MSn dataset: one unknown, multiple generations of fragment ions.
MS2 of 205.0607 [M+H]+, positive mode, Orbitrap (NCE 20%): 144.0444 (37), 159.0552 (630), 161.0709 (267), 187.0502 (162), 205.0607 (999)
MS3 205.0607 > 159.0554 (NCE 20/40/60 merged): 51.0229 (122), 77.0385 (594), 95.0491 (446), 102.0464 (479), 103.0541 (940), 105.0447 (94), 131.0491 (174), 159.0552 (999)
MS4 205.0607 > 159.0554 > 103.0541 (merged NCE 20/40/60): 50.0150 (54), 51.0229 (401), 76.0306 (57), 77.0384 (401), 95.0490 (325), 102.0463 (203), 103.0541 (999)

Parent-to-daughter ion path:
C10H9N2O3+ -(CH2O2)-> C9H7N2O+ -(CN2O)-> C8H7+
- Chemical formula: C10H8N2O3
- Assigned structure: O=C(O)Cc1n[nH]c(=O)c2ccccc12
